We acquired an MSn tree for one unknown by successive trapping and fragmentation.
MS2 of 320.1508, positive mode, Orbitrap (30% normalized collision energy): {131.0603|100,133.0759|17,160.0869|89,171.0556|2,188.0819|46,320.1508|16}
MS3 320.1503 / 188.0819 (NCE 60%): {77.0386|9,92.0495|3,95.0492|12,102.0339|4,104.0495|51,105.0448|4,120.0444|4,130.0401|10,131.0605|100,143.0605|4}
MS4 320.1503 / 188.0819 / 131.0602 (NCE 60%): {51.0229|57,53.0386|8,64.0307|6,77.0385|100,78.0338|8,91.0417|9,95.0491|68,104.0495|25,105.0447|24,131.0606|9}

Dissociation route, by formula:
C18H18N5O+, minus C8H8N2 gives C10H10N3O+, minus C2H3NO gives C8H7N2+
Adduct	[M+H]+
Formula	C18H17N5O
Smiles	Cc1nc2ccccc2n1Cc1nc2ccccc2n1CC(N)=O
